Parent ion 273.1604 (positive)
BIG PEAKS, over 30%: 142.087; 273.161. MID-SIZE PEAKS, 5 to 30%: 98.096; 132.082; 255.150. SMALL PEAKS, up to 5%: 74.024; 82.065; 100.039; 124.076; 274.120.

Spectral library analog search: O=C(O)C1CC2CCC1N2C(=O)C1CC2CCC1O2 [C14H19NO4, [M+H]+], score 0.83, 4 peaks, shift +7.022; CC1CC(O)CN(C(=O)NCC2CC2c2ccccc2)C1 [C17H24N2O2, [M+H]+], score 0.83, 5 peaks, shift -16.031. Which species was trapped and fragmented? [M+H-NH3]+. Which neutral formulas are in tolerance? C9H23N9S (-0.1 ppm), C16H23N3O2 (+2.2 ppm), C15H28ClNO2 (-4.1 ppm), C9H20FN9O (+7.6 ppm); 9 CHNOPSFCl formulas within 10 ppm. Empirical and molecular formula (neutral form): C16H23N3O2. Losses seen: H2O (water) to 255.150. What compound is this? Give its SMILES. OC1(C)CCN(C(=O)NC2Cc3ccccc3C2N)CC1. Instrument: Bruker timsTOF Pro 2. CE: 20 eV. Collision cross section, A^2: 164.1.
